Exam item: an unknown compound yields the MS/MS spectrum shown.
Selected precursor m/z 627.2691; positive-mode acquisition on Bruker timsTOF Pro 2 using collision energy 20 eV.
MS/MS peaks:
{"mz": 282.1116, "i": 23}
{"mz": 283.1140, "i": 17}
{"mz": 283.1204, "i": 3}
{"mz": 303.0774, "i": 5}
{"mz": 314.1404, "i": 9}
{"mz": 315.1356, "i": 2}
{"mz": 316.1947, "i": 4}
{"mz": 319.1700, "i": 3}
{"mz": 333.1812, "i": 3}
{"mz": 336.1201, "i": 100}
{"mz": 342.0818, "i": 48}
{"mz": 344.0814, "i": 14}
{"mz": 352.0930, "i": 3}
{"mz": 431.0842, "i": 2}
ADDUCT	[2M+H]+
FORMULA	C18H19NO4
SMILES	COC(=O)c1cccc(C(=O)Nc2cccc(C(C)OC)c2)c1
NAME	methyl 3-{[3-(1-methoxyethyl)phenyl]carbamoyl}benzoate
